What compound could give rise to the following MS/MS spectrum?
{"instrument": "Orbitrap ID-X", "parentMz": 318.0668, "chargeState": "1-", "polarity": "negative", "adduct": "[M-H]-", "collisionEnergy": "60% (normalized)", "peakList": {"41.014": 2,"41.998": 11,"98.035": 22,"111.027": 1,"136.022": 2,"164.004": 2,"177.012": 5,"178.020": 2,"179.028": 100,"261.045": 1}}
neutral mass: 319.0739
precursor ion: C13H12N5O3S-
fragments: 179.028 C8H7N2OS-; 177.012 C8H5N2OS-; 98.035 C3H4N3O-; 41.998 CNO-
diagnostic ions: 41.998 = cyanate
formula: C13H13N5O3S
rdbe: 10
groups: amide, thiophene, pyrimidine
smiles: c12ncn(CC(=O)Nc3nc(C)no3)c(=O)c1c(C)c(C)s2
name: 2-{5,6-dimethyl-4-oxo-3H,4H-thieno[2,3-d]pyrimidin-3-yl}-N-(3-methyl-1,2,4-oxadiazol-5-yl)acetamide
